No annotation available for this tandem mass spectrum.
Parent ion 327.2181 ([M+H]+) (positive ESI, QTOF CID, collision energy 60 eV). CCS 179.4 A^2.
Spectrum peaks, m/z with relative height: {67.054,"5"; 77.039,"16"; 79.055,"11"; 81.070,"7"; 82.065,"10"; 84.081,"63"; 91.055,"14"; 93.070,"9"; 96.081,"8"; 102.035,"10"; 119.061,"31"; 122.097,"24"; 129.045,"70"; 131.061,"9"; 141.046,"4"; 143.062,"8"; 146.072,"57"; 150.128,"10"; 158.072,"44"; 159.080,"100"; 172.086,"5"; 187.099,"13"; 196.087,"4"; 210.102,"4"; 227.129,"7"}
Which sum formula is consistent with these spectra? C19H26N4O. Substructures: alcohol, tertiary amine, aniline nitrogen, benzene ring, pyrrolidine, pyrimidine. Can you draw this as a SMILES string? Nc1nc(CN2CCCC2C2CCCCC2O)nc2ccccc12. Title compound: 2-{1-[(4-aminoquinazolin-2-yl)methyl]pyrrolidin-2-yl}cyclohexan-1-ol.
